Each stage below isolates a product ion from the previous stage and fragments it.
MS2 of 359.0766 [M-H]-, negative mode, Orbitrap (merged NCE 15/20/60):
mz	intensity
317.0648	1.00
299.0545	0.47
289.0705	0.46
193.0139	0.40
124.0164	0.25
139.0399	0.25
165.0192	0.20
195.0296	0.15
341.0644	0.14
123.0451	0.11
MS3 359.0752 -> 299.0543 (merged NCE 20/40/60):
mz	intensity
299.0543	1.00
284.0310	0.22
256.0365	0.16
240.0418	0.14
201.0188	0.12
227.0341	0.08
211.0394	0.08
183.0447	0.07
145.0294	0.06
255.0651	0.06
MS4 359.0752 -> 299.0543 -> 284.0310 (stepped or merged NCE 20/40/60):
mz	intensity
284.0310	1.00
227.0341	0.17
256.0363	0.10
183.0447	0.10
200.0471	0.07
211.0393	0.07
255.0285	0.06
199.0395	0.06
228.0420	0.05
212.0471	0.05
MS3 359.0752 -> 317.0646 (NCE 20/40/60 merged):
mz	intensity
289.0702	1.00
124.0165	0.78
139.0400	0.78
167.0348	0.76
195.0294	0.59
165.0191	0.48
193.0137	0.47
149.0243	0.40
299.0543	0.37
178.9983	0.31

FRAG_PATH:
C18H15O8- -(C2H4O2)-> C16H11O6- -(CH3)-> C15H8O6-
C18H15O8- -(C2H2O)-> C16H13O7-
Candidate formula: C18H16O8
What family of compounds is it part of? Phenylpropanoids and polyketides > Flavonoids > O-methylated flavonoids
Connectivity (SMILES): c1c(C2Oc3cc(OC)cc(O)c3C(=O)C2OC(C)=O)ccc(O)c1O
Which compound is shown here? 3-O-acetylpadmatin
